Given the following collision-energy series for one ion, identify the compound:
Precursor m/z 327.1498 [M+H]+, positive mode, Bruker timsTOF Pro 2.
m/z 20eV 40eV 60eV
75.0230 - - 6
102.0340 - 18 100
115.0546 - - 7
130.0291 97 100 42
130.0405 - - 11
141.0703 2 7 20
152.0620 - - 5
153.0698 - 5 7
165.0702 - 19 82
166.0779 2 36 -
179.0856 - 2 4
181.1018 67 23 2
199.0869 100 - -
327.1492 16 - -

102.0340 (C7H4N+) becomes the base peak at high energy, while 199.0869 (C12H11N2O+) holds that role at low energy.
1. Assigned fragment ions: 199.0869 C12H11N2O+; 181.1018 C14H13+; 166.0779 C13H10+; 165.0702 C13H9+; 141.0703 C11H9+; 130.0405 C9H6O+; 130.0291 C8H4NO+; 102.0340 C7H4N+
2. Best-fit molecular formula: C22H18N2O
3. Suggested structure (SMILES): C1(c2cccc3ccccc23)CCCN1C(=O)c1cccc(C#N)c1
